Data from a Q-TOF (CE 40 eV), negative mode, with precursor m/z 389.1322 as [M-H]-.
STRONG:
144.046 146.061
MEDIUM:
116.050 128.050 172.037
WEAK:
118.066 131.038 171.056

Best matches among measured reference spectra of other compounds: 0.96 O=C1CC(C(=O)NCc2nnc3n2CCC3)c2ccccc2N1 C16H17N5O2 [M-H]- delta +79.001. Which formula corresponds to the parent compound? C20H20F2N2O4. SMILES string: COc1ccc(CCNC(=O)C2CC(=O)Nc3ccccc32)cc1OC(F)F.
